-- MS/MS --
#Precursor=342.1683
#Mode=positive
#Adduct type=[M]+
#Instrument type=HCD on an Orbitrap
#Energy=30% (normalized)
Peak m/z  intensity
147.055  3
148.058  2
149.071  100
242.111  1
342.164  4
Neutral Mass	342.1692
Formula	C18H22N4O3
Rdbe	10
Smiles	CCOC(=O)CCN(C(=O)c1ccc(NC)c(N)c1)c1ccccn1
